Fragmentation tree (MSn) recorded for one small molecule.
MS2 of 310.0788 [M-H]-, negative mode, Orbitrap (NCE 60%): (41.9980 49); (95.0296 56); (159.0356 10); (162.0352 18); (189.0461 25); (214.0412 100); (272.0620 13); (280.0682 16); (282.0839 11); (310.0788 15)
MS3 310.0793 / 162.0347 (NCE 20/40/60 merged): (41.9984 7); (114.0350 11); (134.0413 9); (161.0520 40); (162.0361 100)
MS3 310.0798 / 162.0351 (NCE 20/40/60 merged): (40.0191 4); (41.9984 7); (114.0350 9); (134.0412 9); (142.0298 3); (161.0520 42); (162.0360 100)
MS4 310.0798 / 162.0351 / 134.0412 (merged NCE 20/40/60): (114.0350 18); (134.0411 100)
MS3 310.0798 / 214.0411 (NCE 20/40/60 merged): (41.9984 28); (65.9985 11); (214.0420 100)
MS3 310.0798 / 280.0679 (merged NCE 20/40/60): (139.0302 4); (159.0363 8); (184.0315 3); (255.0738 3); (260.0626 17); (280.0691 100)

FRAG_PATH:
C17H10F2N3O-, minus CH2O gives C16H8F2N3-
1. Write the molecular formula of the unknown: C17H11F2N3O
2. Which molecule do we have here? 4-fluoro-N-[2-(4-fluorophenyl)pyrimidin-5-yl]benzamide
3. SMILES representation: O=C(Nc1cnc(-c2ccc(F)cc2)nc1)c1ccc(F)cc1
